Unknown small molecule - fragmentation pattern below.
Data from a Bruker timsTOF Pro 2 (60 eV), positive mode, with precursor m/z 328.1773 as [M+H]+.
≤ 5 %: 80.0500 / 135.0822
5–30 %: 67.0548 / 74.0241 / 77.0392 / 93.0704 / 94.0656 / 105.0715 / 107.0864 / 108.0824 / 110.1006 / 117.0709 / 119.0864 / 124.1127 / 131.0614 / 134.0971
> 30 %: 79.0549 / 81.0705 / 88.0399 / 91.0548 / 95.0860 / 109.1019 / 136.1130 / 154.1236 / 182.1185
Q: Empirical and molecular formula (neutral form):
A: C17H21N5O2
Q: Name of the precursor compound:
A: 1-[(1-phenyl-1H-1,2,3,4-tetrazol-5-yl)methyl]-octahydro-1H-indole-2-carboxylic acid
Q: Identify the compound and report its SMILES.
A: O=C(O)C1CC2CCCCC2N1Cc1nnnn1-c1ccccc1
